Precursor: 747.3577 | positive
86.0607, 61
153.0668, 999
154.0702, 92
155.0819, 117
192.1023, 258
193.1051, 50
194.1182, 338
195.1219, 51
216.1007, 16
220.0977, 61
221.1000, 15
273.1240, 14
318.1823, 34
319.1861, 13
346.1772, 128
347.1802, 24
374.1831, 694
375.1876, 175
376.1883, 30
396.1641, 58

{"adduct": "[2M+H]+", "neutral_mass": "373.1750", "formula": "C18H23N5O4", "name": "2-[4-(6,7-dimethoxy-1,2,3,4-tetrahydroisoquinoline-2-carbonyl)-1H-1,2,3-triazol-1-yl]-N,N-dimethylacetamide", "smiles": "COc1cc2c(cc1OC)CN(C(=O)c1cn(CC(=O)N(C)C)nn1)CC2", "instrument": "Bruker timsTOF Pro 2", "collision_energy": "40 eV", "ccs": "269.7"}
